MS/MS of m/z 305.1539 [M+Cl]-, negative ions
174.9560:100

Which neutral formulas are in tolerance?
C16H22N4 (+0.2 ppm), C13H23FN4O (-4.0 ppm)
State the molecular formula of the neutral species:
C16H22N4
Instrument:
Orbitrap ID-X
CE:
merged NCE 15/20/60
